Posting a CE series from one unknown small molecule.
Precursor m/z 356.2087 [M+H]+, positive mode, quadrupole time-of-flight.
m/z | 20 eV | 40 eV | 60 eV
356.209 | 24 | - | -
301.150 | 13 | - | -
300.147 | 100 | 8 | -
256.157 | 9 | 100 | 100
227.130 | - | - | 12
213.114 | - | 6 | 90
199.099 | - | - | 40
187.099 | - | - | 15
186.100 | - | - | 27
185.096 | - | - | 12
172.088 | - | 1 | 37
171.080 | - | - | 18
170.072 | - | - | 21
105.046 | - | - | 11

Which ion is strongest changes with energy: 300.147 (C15H18N5O2+) at the low end, 256.157 (C14H18N5+) at the high end.
Exercise: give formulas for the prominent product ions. 300.147 C15H18N5O2+, 256.157 C14H18N5+, 227.130 C13H15N4+, 213.114 C12H13N4+, 199.099 C11H11N4+, 187.099 C10H11N4+, 172.088 C10H10N3+, 170.072 C10H8N3+
Elemental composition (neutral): C19H25N5O2
Connectivity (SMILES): Cc1cc(N2CCN(C(=O)OC(C)(C)C)CC2)nc(-c2ccncc2)n1
Name: tert-butyl 4-[6-methyl-2-(pyridin-4-yl)pyrimidin-4-yl]piperazine-1-carboxylate
